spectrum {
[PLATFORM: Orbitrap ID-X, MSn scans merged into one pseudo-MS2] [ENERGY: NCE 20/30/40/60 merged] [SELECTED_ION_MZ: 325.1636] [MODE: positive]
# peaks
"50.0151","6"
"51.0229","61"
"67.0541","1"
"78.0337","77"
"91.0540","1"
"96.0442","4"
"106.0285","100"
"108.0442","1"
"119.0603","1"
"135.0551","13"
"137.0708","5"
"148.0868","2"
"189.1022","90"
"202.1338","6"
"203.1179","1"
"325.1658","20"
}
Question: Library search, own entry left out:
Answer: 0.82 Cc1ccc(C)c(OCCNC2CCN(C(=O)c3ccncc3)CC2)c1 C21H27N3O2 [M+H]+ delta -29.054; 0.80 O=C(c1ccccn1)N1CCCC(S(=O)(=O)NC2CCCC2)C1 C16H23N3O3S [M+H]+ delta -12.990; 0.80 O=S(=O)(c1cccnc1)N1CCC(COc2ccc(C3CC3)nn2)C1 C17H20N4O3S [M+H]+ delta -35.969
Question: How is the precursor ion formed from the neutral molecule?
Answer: [M+Na]+
Question: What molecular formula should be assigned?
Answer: C16H22N4O2
Question: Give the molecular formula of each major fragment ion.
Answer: 189.1022 C11H13N2O+; 135.0551 C7H7N2O+; 106.0285 C6H4NO+; 78.0337 C5H4N+; 51.0229 C4H3+
Question: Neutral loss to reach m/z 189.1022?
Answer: C5H9N2NaO
